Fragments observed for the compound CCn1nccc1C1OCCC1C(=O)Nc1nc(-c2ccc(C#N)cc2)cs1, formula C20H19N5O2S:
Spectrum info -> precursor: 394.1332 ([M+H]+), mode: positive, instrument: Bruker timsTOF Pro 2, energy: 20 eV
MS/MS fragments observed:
394.1347	206	C20H20N5O2S+
228.0236	999	C11H6N3OS+
202.0442	33	C10H8N3S+
193.0981	75	C10H13N2O2+
167.1187	500	C9H15N2O+
Collision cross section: 205.7
